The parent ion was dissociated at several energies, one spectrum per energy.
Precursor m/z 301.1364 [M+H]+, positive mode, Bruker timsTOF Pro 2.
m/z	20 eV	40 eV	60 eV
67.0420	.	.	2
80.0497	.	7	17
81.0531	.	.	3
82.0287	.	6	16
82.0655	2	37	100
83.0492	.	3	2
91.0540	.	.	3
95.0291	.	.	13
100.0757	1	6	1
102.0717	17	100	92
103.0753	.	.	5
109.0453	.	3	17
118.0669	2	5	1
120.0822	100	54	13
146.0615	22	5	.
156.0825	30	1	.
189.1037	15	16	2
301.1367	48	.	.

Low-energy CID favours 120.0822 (C5H11FNO+), whereas high-energy CID favours 82.0655 (C5H8N+).
{"formula": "C14H18F2N2O3", "smiles": "O=C(NCCOc1cccc(F)c1)N1CC(F)CC1CO", "name": "4-fluoro-N-[2-(3-fluorophenoxy)ethyl]-2-(hydroxymethyl)pyrrolidine-1-carboxamide"}
